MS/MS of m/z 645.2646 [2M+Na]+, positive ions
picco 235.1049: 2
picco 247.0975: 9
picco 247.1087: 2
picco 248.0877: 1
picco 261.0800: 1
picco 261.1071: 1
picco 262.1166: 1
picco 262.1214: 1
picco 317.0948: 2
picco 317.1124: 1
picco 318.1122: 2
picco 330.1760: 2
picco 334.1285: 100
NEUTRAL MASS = 311.1382
FORMULA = C16H17N5O2
GROUPS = amide; alcohol; pyridine; pyrimidine
SMILES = NC(=O)C1(O)CN(c2nc(-c3ccccn3)nc3c2CCC3)C1
INSTRUMENT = Bruker timsTOF Pro 2
COLLISION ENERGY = stepped 20/40/60 eV
CCS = 238.9
